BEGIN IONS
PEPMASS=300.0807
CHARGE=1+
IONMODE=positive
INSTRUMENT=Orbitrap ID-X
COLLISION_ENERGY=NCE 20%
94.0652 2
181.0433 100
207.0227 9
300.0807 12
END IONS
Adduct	[M+H]+
Candidate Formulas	C15H13N3O2S (+1.9 ppm), C10H8F3N7O (-2.7 ppm), C13H18NO3PS (-3.6 ppm); 23 CHNOPSFCl formulas within 5 ppm
Formula	C15H13N3O2S
Fragments	207.0227 C9H7N2O2S+; 181.0433 C8H9N2OS+
Class	N-phenylureas
Groups	methoxy, urea, benzene ring, thiazole
Smiles	N(C(=O)Nc1ccccc1)c1nc2ccc(OC)cc2s1
Name	Frentizole
